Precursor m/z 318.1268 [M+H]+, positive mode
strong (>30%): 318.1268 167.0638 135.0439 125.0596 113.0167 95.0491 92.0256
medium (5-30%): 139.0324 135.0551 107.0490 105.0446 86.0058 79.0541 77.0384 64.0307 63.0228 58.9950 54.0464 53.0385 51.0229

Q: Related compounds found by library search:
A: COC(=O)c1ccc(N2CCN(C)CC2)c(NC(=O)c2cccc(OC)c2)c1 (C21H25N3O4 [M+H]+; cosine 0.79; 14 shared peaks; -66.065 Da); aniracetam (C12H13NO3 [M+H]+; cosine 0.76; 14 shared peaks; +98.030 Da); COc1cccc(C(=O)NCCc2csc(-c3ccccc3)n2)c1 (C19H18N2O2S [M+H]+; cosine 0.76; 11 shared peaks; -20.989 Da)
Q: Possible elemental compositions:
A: C16H19N3O2S (-0.9 ppm), C10H18F3N3O5 (-1.0 ppm), C11H22F3N3S2 (-3.8 ppm); 24 CHNOPSFCl formulas within 5 ppm
Q: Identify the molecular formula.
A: C16H19N3O2S
Q: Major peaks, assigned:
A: 167.0638 C8H11N2S+; 135.0439 C8H7O2+; 92.0256 C6H4O+
Q: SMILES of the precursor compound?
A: c1ccc(C(=O)NCC2CCCN2c2nccs2)cc1OC
Q: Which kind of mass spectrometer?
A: Orbitrap ID-X, MSn scans merged into one pseudo-MS2
Q: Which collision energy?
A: merged NCE 20/40/45/60
